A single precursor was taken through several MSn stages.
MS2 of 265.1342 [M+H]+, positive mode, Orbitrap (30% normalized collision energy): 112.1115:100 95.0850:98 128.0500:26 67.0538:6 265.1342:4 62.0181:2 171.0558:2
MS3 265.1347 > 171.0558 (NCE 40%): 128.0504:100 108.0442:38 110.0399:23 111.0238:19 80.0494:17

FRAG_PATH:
C14H18FN2O2+ -(C4H11FO)-> C10H7N2O+
formula: C14H17FN2O2
smiles: OC1(CNc2nc3c(F)cccc3o2)CCCCC1
